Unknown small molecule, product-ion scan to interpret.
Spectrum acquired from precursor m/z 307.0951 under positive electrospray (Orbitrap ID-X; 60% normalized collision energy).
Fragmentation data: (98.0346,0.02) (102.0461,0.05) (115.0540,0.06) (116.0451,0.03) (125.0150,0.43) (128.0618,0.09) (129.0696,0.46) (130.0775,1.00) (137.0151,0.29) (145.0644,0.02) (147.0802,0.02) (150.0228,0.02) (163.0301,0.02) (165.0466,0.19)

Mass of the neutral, [M+H]+ basis: 307.0951 - 1.0073 = 306.0878 Da
We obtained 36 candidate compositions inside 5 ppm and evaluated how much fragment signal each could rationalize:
C13H15N4O3P -1.2 ppm, 93%
C14H15ClN4O2 -1.7 ppm, 99%
C10H16FN4O4P -4.9 ppm, 93%
Record: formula C14H15ClN4O2; mass accuracy -1.7 ppm; RDBE 9; chosen by fragment support.
Major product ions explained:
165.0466 C10H10Cl+, loss of C4H6N4O2
137.0151 C8H6Cl+, loss of C6H10N4O2
130.0775 C10H10+, loss of C4H6ClN4O2
129.0696 C10H9+, loss of C4H7ClN4O2
128.0618 C10H8+, loss of C4H8ClN4O2
125.0150 C7H6Cl+, loss of C7H10N4O2; chlorobenzyl
115.0540 C9H7+, loss of C5H9ClN4O2
102.0461 C8H6+, loss of C6H10ClN4O2
Annotation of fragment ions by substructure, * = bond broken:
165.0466 *C1(c2cccc(Cl)c2)CCC1
130.0775 *c1cccc(C2(*)CCC2)c1
129.0696 *c1cccc(C2(*)CCC2)c1
128.0618 *c1cccc(C2(*)CCC2)c1
Result: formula C14H15ClN4O2, SMILES O=C(NCc1n[nH]c(=O)[nH]1)C1(c2cccc(Cl)c2)CCC1
